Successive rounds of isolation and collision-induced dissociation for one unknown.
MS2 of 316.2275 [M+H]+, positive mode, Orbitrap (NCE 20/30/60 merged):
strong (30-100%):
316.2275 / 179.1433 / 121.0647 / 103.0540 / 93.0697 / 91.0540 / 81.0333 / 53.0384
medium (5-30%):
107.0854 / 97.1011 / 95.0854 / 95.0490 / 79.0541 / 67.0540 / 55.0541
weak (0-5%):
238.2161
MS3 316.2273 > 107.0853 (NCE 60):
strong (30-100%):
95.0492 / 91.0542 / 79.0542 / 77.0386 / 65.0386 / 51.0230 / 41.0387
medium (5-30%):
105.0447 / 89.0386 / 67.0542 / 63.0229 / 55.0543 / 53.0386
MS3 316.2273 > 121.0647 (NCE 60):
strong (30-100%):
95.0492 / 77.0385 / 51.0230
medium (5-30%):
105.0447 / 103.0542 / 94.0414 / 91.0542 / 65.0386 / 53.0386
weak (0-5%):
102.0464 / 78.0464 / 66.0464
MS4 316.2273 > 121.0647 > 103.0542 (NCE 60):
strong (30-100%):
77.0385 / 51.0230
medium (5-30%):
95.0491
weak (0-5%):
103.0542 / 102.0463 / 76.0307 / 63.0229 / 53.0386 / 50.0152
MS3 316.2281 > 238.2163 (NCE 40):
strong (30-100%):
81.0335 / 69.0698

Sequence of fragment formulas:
C20H30NO2+ -(C12H19NO2)-> C8H11+
C20H30NO2+ -(C12H21NO)-> C8H9O+ -(H2O)-> C8H7+
- Elemental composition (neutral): C20H29NO2
- Likely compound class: Benzenoids > Phenols > 1-hydroxy-2-unsubstituted benzenoids
- Which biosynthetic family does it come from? Alkaloids; Peptide alkaloids; Simple amide alkaloids
- Which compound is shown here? (2E,4E)-N-[2-(4-hydroxyphenyl)ethyl]dodeca-2,4-dienamide
- Give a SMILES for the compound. CCCCCCCC=CC=CC(=O)NCCc1ccc(O)cc1
